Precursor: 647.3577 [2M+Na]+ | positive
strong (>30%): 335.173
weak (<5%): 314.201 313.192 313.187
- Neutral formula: C19H24N2O2
- Which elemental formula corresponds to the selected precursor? C38H48N4NaO4+
- Which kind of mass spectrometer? Bruker timsTOF Pro 2
- CE: 40 eV
- Collision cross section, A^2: 248.3
